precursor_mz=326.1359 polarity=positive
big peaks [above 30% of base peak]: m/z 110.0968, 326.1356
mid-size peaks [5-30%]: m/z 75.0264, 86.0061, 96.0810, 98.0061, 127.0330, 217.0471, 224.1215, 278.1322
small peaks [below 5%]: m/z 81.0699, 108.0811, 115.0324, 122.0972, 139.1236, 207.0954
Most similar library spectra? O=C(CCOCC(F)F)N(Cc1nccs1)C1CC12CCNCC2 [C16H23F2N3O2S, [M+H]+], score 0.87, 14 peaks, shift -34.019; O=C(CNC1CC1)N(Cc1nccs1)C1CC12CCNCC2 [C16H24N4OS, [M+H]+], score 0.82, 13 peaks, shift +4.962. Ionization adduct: [M+H]+. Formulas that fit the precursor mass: C15H23N3OS2 (+1.1 ppm), C15H17F6N (+6.5 ppm), C7H19F4N7OS (-6.7 ppm), C13H22F2NO4P (+9.8 ppm); 46 CHNOPSFCl formulas within 10 ppm. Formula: C15H23N3OS2. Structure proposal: C(c1nccs1)N(C(=O)CCSC)C1CC12CCNCC2. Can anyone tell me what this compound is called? N-{6-azaspiro[2.5]octan-1-yl}-3-(methylsulfanyl)-N-[(1,3-thiazol-2-yl)methyl]propanamide. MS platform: Bruker timsTOF Pro 2. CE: stepped 20/40/60 eV. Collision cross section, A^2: 171.2.
